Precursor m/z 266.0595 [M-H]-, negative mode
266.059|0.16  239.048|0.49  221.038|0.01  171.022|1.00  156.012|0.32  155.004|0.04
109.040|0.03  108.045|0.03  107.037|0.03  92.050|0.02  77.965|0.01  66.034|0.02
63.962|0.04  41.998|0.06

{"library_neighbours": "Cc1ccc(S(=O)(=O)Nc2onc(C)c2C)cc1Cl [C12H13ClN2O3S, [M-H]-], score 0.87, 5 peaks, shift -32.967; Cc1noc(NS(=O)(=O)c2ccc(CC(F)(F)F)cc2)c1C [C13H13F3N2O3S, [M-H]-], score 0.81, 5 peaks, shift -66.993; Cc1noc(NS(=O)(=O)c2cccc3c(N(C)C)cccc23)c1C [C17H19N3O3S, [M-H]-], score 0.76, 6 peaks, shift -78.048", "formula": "C11H13N3O3S", "fragments": "239.048 C10H11N2O3S-, 171.022 C6H7N2O2S-, 156.012 C6H6NO2S-", "smiles": "Cc1noc(NS(=O)(=O)c2ccc(N)cc2)c1C", "name": "sulfisoxazole", "instrument": "Orbitrap ID-X", "collision_energy": "30% (normalized)"}
